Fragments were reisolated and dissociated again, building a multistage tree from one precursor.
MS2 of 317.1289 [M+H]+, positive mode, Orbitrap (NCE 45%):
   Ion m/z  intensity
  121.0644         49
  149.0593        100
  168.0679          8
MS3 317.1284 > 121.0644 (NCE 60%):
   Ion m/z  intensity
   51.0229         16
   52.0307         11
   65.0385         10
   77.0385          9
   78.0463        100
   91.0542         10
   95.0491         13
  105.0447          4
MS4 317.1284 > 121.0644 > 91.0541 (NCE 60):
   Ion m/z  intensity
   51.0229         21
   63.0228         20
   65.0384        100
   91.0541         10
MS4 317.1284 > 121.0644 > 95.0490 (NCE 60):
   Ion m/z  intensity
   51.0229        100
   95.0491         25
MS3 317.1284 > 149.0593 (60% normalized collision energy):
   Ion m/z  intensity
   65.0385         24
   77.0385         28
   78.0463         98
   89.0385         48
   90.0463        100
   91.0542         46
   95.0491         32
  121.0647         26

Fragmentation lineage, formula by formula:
C20H17N2O2+ -(C12H8N2O)-> C8H9O+ -(CH2O)-> C7H7+
C20H17N2O2+ -(C12H8N2O)-> C8H9O+ -(C2H2)-> C6H7O+
C20H17N2O2+ -(C11H8N2)-> C9H9O2+
MolecularFormula: C20H16N2O2
Write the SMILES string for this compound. CC(=O)Oc1ccc(Cn2cnc3cc4ccccc4cc32)cc1
